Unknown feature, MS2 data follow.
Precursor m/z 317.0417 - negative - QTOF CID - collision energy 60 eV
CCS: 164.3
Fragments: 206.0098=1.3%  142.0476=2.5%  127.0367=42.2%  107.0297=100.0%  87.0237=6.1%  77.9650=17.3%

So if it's [M-H]-, the molecule itself is 317.0417 + 1.0073 = 318.0490 Da.
89 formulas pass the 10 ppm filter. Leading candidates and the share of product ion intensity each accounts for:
C12H12F2N2O4S +1.2 ppm, 100%
C15H14N2O2S2 -2.2 ppm, 100%
C9H13F3N2O5S -2.4 ppm, 96%
C7H13ClF2N6O2S +3.9 ppm, 96%
C15H14N2O2S2 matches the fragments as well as C12H12F2N2O4S; still, the formula is C12H12F2N2O4S (+1.2 ppm, RDBE 7).
Explained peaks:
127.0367 C7H5F2-, loss of C5H6N2O4S
107.0297 C7H4F-, loss of C5H7FN2O4S
87.0237 C7H3-, loss of C5H8F2N2O4S
77.9650 NO2S-, loss of C12H11F2NO2
Taken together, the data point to N-(2,6-dioxopiperidin-3-yl)-2,5-difluoro-4-methylbenzene-1-sulfonamide (C12H12F2N2O4S; Cc1cc(F)c(S(=O)(=O)NC2CCC(=O)NC2=O)cc1F).
